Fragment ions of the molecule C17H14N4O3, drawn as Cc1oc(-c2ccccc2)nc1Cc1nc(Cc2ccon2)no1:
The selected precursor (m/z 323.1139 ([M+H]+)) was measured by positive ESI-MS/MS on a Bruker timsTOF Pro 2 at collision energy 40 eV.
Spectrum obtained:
# >30%
104.050,172.076
# 5-30%
105.034,200.071
# <5%
69.034,77.039,95.037,124.051
